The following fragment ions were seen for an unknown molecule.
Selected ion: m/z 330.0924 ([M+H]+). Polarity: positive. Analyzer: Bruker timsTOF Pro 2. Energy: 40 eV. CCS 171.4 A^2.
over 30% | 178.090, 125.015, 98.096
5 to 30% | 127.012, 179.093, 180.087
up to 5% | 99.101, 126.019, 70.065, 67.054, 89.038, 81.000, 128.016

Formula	C15H20ClNO3S
Smiles	CN(C(=O)Cc1cccc(Cl)c1)C1CCCC1S(C)(=O)=O
